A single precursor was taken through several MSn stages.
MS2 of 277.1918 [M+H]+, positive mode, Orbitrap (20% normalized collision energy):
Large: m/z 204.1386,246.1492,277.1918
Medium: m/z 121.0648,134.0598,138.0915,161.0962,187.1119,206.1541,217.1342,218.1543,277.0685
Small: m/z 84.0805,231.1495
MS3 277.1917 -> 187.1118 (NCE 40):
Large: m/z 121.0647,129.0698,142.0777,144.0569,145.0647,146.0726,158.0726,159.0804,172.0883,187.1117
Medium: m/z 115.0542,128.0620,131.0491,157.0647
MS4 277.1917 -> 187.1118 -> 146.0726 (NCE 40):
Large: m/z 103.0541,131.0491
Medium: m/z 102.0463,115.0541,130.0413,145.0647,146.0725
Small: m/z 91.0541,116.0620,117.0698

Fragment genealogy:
C16H25N2O2+ -(C3H10N2O)-> C13H15O+ -(C3H5)-> C10H10O+
1. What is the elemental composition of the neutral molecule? C16H24N2O2
2. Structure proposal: COc1ccc(C2C(CNC(C)=O)CCCN2C)cc1
